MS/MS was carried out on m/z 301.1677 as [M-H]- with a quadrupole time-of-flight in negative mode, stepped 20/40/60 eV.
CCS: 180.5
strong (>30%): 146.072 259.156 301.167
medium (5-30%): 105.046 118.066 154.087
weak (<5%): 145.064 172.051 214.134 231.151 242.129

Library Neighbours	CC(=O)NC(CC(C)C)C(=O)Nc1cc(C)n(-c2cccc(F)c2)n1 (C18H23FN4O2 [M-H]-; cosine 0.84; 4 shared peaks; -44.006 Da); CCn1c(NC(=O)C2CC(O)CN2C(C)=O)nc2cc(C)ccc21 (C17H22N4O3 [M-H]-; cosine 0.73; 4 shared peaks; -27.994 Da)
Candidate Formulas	C8H24ClFN8O (+1.4 ppm), C16H22N4O2 (+2.3 ppm), C9H19FN10O (+7.4 ppm); 16 CHNOPSFCl formulas within 10 ppm
Formula	C16H22N4O2
Precursor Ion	C16H21N4O2-
Fragments	259.156 C14H19N4O-; 154.087 C8H12NO2-; 146.072 C8H8N3-
Rdbe	8
Smiles	CC(=O)NC(CC(C)C)C(=O)Nc1cc(C)c2cn[nH]c2c1
